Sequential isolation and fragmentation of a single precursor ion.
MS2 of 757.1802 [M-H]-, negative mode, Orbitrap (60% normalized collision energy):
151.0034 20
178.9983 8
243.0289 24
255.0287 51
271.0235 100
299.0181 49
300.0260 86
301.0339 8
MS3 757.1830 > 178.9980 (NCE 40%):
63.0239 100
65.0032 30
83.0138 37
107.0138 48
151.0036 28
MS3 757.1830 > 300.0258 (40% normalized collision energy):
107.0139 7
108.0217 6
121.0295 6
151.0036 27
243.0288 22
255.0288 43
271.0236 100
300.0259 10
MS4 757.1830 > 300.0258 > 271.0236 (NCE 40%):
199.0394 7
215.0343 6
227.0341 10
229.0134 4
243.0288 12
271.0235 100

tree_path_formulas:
C32H37O21- -(C17H29O14)-> C15H8O7- -(CHO)-> C14H7O6-
Formula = C32H38O21
Class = Phenylpropanoids and polyketides > Flavonoids > Flavonoid glycosides
Smiles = O=c1c(OC2OC(CO)C(O)C(OC3OC(CO)C(O)C(O)C3OC3OCC(O)C(O)C3O)C2O)c(-c2ccc(O)c(O)c2)oc2cc(O)cc(O)c12
